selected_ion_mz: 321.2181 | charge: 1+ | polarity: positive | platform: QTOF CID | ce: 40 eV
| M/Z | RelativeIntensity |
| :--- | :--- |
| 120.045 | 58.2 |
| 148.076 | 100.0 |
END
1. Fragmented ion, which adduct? [M+H]+
2. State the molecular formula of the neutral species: C18H28N2O3
3. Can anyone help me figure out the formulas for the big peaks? 148.076 C9H10NO+, 120.045 C7H6NO+
4. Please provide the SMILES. CC(C)(CNC(=O)c1cc[nH]c1C1CCC1)C1(O)CCOCC1
